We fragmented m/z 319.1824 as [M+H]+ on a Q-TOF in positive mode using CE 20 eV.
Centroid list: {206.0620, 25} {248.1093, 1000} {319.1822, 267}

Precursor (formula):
C18H24FN2O2+
Which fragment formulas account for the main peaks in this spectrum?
248.1093 C14H15FNO2+
Annotation, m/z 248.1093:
C14H15FNO2+
Which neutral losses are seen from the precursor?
C4H9N (pyrrolidine) to 248.1093
Which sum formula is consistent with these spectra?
C18H23FN2O2
Groups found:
amide, tertiary amine, benzene ring, pyrrolidine, furan, aryl fluoride
Annotated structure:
C1CCCN1CCN(CCC)C(=O)c1cc2cccc(F)c2o1
